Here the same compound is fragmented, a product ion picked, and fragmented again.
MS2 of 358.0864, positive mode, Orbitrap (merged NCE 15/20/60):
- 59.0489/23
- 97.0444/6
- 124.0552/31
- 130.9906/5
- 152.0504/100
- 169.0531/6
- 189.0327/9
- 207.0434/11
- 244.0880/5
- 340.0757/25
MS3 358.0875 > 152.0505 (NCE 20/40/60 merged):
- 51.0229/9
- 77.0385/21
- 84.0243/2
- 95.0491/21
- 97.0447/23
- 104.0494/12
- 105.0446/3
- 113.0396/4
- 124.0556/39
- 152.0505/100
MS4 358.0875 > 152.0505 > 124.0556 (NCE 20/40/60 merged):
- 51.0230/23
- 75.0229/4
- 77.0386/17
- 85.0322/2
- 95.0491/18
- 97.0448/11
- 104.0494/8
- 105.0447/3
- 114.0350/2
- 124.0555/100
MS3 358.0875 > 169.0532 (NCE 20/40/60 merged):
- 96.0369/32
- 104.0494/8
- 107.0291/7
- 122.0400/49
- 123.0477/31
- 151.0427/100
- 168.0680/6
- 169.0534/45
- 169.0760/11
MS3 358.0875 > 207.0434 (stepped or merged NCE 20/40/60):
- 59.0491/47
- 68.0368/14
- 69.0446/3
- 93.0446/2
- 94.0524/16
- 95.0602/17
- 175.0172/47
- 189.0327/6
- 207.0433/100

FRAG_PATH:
C14H17FN3O5S+ -(C6H10N2O4S)-> C8H7FNO+ -(CO)-> C7H7FN+
State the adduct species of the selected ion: [M+H]+
Composition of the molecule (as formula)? C14H16FN3O5S
Structure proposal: COCCn1cc(S(=O)(=O)Nc2c(F)ccc(C)c2C(=O)O)cn1
Name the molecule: 3-fluoro-2-[1-(2-methoxyethyl)-1H-pyrazole-4-sulfonamido]-6-methylbenzoic acid
